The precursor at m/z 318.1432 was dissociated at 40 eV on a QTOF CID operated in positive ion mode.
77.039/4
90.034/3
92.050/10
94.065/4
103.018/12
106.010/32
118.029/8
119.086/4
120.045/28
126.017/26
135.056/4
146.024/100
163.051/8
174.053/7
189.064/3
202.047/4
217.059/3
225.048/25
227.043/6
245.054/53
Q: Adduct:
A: [M+H]+
Q: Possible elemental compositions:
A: C14H18F3N3O2 (+2.6 ppm), C17H17F2N3O (+6.2 ppm), C11H22F3N3O2S (-8.1 ppm), C14H24ClN3OS (+9.7 ppm); 38 CHNOPSFCl formulas within 10 ppm
Q: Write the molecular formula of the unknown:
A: C14H18F3N3O2
Q: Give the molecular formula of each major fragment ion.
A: 245.054 C10H8F3N2O2+; 225.048 C10H7F2N2O2+; 163.051 C8H7N2O2+; 146.024 C8H4NO2+; 126.017 C3H3F3NO+; 120.045 C7H6NO+; 106.010 C3H2F2NO+; 92.050 C6H6N+
Q: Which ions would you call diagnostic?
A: 77.039 = phenyl
Q: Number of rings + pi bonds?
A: 6
Q: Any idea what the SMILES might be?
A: CC(C)CN(CC(F)(F)F)C(=O)c1cccc(NC(N)=O)c1
